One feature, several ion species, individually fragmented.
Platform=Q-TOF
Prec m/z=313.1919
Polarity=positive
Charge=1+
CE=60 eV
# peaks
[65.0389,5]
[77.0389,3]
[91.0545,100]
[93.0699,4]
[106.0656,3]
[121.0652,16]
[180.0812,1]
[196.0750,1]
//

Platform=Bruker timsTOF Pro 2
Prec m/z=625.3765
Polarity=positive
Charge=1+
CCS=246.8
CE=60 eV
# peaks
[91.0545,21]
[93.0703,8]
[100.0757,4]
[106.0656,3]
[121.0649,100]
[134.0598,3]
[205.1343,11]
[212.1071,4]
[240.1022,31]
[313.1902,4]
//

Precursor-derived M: 312.1846 from 313.1919 as [M+H]+, 312.1846 from 625.3765 as [2M+H]+.
{"formula": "C19H24N2O2", "fragments": "from the [2M+H]+ precursor, 240.1022 C15H14NO2+; 205.1343 C12H17N2O+; 121.0649 C8H9O+; 93.0703 C7H9+; 91.0545 C7H7+", "smiles": "CCN(CC)C(=O)c1cccc(NCc2ccccc2OC)c1"}
